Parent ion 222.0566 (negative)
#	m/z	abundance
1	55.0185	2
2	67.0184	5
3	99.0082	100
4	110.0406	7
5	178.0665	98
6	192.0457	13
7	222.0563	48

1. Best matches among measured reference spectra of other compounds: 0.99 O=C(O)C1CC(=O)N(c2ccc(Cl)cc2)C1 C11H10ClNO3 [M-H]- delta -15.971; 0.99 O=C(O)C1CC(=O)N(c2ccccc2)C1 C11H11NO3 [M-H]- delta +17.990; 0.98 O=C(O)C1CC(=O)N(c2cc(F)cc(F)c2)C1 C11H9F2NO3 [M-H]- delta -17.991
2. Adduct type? [M-H]-
3. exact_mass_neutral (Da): 223.0645
4. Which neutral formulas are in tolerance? C7H9N7S (-0.6 ppm), C6H11ClFN5O (+1.2 ppm), C9H12F3NS (-1.7 ppm), C8H15Cl2N3 (-1.9 ppm), C11H10FNO3 (-2.7 ppm); 7 CHNOPSFCl formulas within 5 ppm
5. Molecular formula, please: C11H10FNO3
6. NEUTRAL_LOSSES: CH2O (formaldehyde) to 192.0457; CO2 (carbon dioxide) to 178.0665
7. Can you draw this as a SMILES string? O=C(O)C1CC(=O)N(c2cccc(F)c2)C1
8. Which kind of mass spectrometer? Orbitrap ID-X
9. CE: 20% (normalized)
